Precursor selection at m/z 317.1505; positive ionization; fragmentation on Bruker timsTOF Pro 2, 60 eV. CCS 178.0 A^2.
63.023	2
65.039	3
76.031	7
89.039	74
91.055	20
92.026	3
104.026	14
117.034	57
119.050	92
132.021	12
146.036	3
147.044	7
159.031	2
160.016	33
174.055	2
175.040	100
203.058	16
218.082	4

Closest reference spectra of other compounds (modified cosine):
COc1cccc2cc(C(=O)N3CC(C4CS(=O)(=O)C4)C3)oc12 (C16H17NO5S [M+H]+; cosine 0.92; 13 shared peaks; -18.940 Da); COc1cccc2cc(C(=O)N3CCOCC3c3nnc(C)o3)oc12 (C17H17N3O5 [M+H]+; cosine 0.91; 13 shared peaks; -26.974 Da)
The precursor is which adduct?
[M+H]+
State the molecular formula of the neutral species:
C17H20N2O4
Lost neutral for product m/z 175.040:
C7H14N2O
Structure, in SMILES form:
CCCC1C(=O)NCCN1C(=O)c1cc2cccc(OC)c2o1
